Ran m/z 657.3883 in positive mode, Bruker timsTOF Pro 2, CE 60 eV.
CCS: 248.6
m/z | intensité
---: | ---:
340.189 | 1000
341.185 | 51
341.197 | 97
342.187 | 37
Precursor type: [2M+Na]+. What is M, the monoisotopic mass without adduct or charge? 317.1991. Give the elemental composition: C19H27NO3.
